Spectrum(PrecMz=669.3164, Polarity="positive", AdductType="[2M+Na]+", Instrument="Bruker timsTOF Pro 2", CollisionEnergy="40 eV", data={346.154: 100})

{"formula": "C16H22FN3O3", "fragments": "346.154 C16H22FN3NaO3+"}
